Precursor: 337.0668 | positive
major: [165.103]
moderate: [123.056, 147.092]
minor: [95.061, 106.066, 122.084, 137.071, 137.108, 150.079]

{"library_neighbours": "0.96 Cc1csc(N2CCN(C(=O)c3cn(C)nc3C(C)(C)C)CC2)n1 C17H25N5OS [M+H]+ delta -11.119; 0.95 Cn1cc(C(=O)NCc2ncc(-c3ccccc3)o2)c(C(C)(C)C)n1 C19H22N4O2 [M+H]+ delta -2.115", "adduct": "[M+H]+", "neutral_mass": "336.0586", "formula": "C14H17BrN4O", "fragments": "165.103 C9H13N2O+; 147.092 C9H11N2+; 123.056 C6H7N2O+", "smiles": "Cn1cc(C(=O)Nc2ccncc2Br)c(C(C)(C)C)n1", "instrument": "Bruker timsTOF Pro 2", "collision_energy": "40 eV"}
